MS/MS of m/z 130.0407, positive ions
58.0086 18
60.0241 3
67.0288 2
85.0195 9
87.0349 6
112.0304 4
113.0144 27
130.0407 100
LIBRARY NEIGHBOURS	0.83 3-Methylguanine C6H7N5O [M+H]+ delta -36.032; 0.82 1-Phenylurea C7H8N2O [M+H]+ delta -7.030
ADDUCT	[M+H]+
FORMULA	C4H4FN3O
PRECURSOR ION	C4H5FN3O+
FRAGMENTS	113.0144 C4H2FN2O+, 112.0304 C4H3FN3+, 87.0349 C3H4FN2+, 85.0195 C3H2FN2+
NAME	5-Fluorocytosine
SMILES	Nc1[nH]c(=O)ncc1F
INSTRUMENT	Orbitrap ID-X, MSn scans merged into one pseudo-MS2
COLLISION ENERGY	merged NCE 20/40/45/60
